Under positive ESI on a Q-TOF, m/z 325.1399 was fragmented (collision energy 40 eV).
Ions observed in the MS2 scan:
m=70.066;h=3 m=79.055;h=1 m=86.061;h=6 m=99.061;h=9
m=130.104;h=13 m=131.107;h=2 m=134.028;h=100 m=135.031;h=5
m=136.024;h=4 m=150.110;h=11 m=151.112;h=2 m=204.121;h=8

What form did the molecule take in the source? [M+H]+
Provide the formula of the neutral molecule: C13H22F2N2O3S
SMILES: CN(C(=O)CCN1CCCS1(=O)=O)C1CCC(F)(F)CC1
